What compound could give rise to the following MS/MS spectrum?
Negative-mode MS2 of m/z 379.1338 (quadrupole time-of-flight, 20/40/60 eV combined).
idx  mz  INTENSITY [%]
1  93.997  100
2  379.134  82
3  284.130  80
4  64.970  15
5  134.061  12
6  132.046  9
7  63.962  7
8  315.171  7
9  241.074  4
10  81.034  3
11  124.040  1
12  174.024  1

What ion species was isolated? [M-H]-. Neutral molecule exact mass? 380.1406. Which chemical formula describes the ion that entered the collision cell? C18H23N2O5S-. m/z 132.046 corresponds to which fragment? C8H6NO-. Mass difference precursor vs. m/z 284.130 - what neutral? CH5NO2S. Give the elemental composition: C18H24N2O5S. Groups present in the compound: amide; sulfonamide; benzene ring; furan. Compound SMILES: o1c(S(=O)(=O)NC)cc(C(=O)NCc2ccc(OCCC)cc2C)c1C.
